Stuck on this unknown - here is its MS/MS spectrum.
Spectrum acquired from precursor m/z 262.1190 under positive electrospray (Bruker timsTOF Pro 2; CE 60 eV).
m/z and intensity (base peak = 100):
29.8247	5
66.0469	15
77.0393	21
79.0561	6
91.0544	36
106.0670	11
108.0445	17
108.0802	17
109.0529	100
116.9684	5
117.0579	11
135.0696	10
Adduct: [M+H]+
Formula: C13H15N3O3
Name: N-{4-[1-(3-methyl-1,2,4-oxadiazol-5-yl)ethoxy]phenyl}acetamide
Smiles: CC(=O)Nc1ccc(OC(C)c2nc(C)no2)cc1
